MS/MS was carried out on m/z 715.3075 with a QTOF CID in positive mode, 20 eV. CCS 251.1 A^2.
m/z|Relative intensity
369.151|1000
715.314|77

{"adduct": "[2M+Na]+", "formula": "C18H20F2N4O"}
